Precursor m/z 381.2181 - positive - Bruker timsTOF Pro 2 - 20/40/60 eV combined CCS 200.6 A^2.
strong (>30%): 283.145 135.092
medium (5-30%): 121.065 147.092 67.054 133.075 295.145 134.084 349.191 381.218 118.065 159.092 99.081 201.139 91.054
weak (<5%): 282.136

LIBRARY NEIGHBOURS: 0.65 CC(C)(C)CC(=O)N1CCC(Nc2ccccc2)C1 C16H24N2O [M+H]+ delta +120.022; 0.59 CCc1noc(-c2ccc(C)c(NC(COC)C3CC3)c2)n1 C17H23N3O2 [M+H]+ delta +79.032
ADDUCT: [M+H]+
CANDIDATE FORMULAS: C23H28N2O3 (+2.2 ppm), C14H33N6O2PS (-4.0 ppm), C18H34F2N2S2 (-6.1 ppm), C16H25FN8O2 (+6.2 ppm), C21H27F3N2O (+8.6 ppm); 53 CHNOPSFCl formulas within 10 ppm
FORMULA: C23H28N2O3
SMILES: c1cc(NC(COC)C2CC2)cc2c1CCN2C(=O)Cc1cccc(OC)c1
